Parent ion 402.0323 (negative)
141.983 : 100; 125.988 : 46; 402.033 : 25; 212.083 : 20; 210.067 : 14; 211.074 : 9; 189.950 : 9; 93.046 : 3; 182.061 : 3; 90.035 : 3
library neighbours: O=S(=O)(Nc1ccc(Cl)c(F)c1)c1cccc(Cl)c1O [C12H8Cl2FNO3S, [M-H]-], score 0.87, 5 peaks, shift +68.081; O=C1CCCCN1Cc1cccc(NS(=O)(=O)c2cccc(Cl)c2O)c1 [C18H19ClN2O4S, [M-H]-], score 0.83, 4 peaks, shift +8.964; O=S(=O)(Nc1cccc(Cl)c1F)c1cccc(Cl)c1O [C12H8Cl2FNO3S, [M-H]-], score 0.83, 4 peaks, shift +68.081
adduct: [M-H]-
neutral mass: 403.0394
candidate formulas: C18H14ClN3O4S (+0.6 ppm), C11H13F3N3O8P (+0.8 ppm), C9H15F5N3O5PS (+1.4 ppm); 225 CHNOPSFCl formulas within 10 ppm
formula: C18H14ClN3O4S
fragments: 212.083 C12H10N3O-; 210.067 C12H8N3O-; 93.046 C5H5N2-
smiles: c1(Cl)cccc(S(=O)(=O)Nc2cccc(C(=O)Nc3ccncc3)c2)c1O
instrument: Bruker timsTOF Pro 2
collision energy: 40 eV
ccs: 184.1
